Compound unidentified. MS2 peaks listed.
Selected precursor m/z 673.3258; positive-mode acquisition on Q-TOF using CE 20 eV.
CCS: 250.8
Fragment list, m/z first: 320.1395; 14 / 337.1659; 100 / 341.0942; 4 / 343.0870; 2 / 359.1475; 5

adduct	[2M+H]+
neutral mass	336.1586
precursor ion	C38H41N8O4+
fragments	337.1659 C19H21N4O2+; 320.1395 C19H18N3O2+
formula	C19H20N4O2
rdbe	12
groups	amide, aniline nitrogen, benzene ring
smiles	Cc1ccccc1Cc1nnc(CNc2cc(C(N)=O)ccc2C)o1
